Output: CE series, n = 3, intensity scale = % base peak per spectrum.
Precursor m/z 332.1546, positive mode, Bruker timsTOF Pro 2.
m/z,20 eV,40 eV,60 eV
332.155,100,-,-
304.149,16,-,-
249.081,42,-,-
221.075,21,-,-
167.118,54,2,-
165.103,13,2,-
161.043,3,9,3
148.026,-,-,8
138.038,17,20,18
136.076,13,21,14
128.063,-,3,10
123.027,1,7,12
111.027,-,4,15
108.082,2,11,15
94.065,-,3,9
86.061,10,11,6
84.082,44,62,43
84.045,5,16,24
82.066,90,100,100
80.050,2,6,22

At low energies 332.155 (C16H22N5OS+) dominates the spectrum; 82.066 (C5H8N+) does so at high energies.
Which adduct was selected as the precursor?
[M+H]+
Fragmentation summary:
249.081 C11H13N4OS+, 138.038 C7H8NS+, 123.027 C7H7S+, 111.027 C6H7S+, 86.061 C4H8NO+, 84.082 C5H10N+, 84.045 C4H6NO+, 82.066 C5H8N+
What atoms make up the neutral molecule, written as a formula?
C16H21N5OS
Propose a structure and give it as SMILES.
Cc1c(C(=O)N2CCc3sccc3C2)nnn1C1CCNCC1
